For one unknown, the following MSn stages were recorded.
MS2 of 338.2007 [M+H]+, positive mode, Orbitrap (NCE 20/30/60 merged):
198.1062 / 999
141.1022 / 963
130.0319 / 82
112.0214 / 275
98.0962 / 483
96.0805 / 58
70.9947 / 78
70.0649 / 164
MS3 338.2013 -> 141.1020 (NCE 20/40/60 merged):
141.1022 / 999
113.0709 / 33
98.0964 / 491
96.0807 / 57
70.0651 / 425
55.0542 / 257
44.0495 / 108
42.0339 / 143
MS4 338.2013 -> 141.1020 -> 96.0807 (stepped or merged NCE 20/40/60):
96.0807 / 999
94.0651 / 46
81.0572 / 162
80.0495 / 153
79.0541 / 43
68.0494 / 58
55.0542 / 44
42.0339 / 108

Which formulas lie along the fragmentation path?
C16H28N5OS+ -(C9H15N3S)-> C7H13N2O+ -(CH3NO)-> C6H10N+
Question: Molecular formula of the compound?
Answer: C16H27N5OS
Question: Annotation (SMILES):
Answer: Cc1nc(CN2CCN(C(=O)NC3CCN(C)CC3)CC2)cs1
